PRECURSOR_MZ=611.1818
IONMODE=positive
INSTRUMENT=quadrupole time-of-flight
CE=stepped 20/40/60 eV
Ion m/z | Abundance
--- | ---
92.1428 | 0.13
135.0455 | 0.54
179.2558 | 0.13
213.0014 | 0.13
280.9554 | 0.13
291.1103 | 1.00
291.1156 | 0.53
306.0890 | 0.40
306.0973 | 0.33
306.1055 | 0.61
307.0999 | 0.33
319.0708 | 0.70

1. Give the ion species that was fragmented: [2M+H]+
2. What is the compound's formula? C16H13F2NO3
3. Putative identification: methyl 3-[(2,5-difluorophenyl)(methyl)carbamoyl]benzoate
4. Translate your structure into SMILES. c1ccc(C(=O)N(C)c2cc(F)ccc2F)cc1C(=O)OC
